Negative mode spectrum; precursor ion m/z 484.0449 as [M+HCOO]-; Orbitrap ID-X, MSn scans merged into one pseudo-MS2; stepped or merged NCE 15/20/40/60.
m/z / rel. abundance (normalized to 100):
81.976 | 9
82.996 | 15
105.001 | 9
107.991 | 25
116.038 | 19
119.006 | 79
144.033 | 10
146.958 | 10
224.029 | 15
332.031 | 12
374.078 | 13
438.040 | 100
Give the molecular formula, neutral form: C18H15F2N3O4S2. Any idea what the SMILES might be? c1cc(-c2noc(C(F)F)n2)ccc1C(=O)NC1CC(C)S(=O)(=O)c2sccc21.
